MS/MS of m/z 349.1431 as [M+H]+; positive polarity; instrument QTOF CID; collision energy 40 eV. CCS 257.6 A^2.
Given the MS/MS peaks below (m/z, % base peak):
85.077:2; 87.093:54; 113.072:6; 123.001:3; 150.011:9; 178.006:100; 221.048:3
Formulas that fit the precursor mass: C17H21ClN4O2 (+1.5 ppm), C15H22F6S (+3.4 ppm), C20H17FN4O (-8.1 ppm); 82 CHNOPSFCl formulas within 10 ppm. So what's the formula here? C17H21ClN4O2. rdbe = 9. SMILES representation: CC(C)NC(=O)N1CCN(C(=O)c2cc3cc(Cl)ccc3[nH]2)CC1.
